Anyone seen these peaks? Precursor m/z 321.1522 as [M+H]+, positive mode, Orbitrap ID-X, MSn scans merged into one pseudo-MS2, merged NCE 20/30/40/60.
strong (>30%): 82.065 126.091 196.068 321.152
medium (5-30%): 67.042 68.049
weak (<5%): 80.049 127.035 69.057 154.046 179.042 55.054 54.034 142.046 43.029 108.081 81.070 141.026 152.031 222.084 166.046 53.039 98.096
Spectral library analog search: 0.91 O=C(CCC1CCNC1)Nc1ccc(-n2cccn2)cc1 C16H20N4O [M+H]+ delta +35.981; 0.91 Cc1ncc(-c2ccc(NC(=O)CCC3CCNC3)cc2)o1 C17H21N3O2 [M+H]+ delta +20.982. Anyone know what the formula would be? C16H18F2N4O. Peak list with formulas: 196.068 C9H8F2N3+, 126.091 C7H12NO+, 82.065 C5H8N+, 68.049 C4H6N+, 67.042 C4H5N+. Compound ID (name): N-[5-(3,5-difluorophenyl)-1H-pyrazol-3-yl]-3-(pyrrolidin-3-yl)propanamide. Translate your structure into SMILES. Fc1cc(F)cc(-c2cc(NC(=O)CCC3CCNC3)n[nH]2)c1.
